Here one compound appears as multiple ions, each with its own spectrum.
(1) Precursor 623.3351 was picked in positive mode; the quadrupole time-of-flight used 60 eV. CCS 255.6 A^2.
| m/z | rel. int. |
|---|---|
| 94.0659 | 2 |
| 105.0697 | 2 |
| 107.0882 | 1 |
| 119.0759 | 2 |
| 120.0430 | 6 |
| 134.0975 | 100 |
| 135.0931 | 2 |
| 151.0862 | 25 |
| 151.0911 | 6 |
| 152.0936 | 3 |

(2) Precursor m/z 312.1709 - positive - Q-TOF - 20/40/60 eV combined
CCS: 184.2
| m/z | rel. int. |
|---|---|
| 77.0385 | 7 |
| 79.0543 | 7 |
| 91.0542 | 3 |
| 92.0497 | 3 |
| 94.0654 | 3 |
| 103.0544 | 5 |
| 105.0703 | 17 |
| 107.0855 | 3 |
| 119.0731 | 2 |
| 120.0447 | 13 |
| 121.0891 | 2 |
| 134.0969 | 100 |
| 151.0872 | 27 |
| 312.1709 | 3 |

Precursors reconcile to 311.1639 from 623.3351 as [2M+H]+, 311.1636 from 312.1709 as [M+H]+.
{"formula": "C18H21N3O2", "fragments": "from the [M+H]+ precursor, 151.0872 C8H11N2O+, 134.0969 C9H12N+, 120.0447 C7H6NO+, 105.0703 C8H9+, 79.0543 C6H7+", "smiles": "c1(C)c(C)cccc1NCC(=O)Nc1ccc(C(=O)NC)cc1"}
